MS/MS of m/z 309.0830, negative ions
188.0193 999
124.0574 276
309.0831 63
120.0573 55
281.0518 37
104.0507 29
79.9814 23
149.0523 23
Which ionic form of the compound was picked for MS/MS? [M-H]-. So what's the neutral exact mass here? 310.0900. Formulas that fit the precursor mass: C13H15FN4O2S (+1.0 ppm), C8H10F4N8O (-3.5 ppm), C18H15ClN2O (+9.6 ppm); 59 CHNOPSFCl formulas within 10 ppm. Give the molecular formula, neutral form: C13H15FN4O2S. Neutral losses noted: C2H4 (ethylene) to 281.0518. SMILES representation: [nH]1cnnc1C1(NS(=O)(=O)c2cc(C)cc(F)c2)CCC1. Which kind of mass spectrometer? Bruker timsTOF Pro 2. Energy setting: stepped 20/40/60 eV. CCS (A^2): 165.8.
